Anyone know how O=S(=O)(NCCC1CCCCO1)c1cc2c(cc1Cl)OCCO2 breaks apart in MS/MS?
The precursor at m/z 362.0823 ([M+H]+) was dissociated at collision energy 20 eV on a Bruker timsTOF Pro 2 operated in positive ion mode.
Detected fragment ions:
Peak	Product m/z	Intensity	annotation
1	95.086	38.8	C7H11+
2	110.097	10.1	C7H12N+
3	112.113	9.4	C7H14N+
4	113.097	55.8	C7H13O+
5	192.069	32.8	C7H14NO3S+
6	232.967	100.0	C8H6ClO4S+
7	249.994	29.6	C8H9ClNO4S+
8	261.994	93.5	C9H9ClNO4S+
9	302.025	48.8	C12H13ClNO4S+
10	344.072	47.8	C15H19ClNO4S+
11	362.082	99.8	C15H21ClNO5S+
